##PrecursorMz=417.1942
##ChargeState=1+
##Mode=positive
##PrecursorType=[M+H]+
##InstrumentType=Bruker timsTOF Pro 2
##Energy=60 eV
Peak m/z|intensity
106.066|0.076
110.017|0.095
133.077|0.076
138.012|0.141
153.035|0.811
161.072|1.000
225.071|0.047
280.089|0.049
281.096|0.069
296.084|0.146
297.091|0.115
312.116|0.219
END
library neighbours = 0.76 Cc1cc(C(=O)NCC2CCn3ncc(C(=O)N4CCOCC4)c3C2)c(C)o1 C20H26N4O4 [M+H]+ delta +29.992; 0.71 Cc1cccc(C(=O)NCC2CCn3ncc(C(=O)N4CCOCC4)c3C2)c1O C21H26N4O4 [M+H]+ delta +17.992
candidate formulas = C21H25FN4O4 (+2.3 ppm), C20H36Cl2F2S (-3.3 ppm), C13H24F4N8O3 (-9.2 ppm); 133 CHNOPSFCl formulas within 10 ppm
formula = C21H25FN4O4
smiles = COc1cccc(F)c1C(=O)NCC1CCn2ncc(C(=O)N3CCOCC3)c2C1
